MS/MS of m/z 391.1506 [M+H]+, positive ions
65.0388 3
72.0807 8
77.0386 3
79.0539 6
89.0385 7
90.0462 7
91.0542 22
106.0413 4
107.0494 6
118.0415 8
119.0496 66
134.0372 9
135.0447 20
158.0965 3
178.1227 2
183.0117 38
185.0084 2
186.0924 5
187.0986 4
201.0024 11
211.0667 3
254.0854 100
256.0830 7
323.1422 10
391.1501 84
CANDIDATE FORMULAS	C19H28ClFO3S (+0.4 ppm), C17H24F2N2O4S (+2.2 ppm), C13H27FN2O8S (-10.0 ppm); 137 CHNOPSFCl formulas within 10 ppm
FORMULA	C17H24F2N2O4S
PRECURSOR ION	C17H25F2N2O4S+
FRAGMENTS	323.1422 C16H23N2O3S+, 119.0496 C8H7O+, 91.0542 C7H7+
NAME	3-[(3S)-3-(difluoromethoxy)pyrrolidine-1-carbonyl]-N,N-diethyl-4-methylbenzene-1-sulfonamide
SMILES	CCN(CC)S(=O)(=O)c1ccc(C)c(C(=O)N2CCC(OC(F)F)C2)c1
INSTRUMENT	Bruker timsTOF Pro 2
COLLISION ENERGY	stepped 20/40/60 eV
CCS	191.0
